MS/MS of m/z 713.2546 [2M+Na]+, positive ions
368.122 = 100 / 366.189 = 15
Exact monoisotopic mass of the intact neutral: 345.1325
From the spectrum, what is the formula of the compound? C17H19N3O5
What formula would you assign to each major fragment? 368.122 C17H19N3NaO5+
Instrument: Bruker timsTOF Pro 2
Energy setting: 20/40/60 eV combined
CCS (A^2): 261.0
